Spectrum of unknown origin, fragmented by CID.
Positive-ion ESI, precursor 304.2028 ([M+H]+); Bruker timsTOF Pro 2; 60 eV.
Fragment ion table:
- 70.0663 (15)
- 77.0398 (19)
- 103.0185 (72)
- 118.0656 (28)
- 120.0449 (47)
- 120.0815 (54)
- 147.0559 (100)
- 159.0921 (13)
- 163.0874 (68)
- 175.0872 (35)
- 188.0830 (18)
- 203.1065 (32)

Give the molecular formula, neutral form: C17H25N3O2. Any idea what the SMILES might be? NC(=O)c1ccc(N2CCN(CC3CCCOC3)CC2)cc1.
